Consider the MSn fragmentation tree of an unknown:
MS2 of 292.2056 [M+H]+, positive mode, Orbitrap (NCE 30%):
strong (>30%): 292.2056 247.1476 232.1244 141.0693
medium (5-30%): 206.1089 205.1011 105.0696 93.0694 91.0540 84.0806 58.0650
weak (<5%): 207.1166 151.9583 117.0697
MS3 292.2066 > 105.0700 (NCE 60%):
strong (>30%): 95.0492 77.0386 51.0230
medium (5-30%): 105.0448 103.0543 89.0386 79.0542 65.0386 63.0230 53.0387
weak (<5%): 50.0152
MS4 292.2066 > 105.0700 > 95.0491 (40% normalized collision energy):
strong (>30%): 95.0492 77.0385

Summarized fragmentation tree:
C21H26N+ -(C13H17N)-> C8H9+
Q: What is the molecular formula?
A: C21H25N
Q: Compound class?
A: Anthracenes
Q: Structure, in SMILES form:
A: CN(C)CCC=C1c2ccccc2C(C)(C)c2ccccc21
Q: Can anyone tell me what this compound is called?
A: Melitracen
